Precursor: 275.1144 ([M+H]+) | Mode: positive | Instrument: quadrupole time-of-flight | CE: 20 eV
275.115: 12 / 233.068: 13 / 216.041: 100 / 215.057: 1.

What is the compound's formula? C13H14N4O3
Fragment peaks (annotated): 233.068 C10H9N4O3+, 216.041 C10H6N3O3+
Notes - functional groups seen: amide, nitro, benzene ring, pyrazole
Structure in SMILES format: CC(C)NC(=O)c1ccn(-c2ccc([N+](=O)[O-])cc2)n1
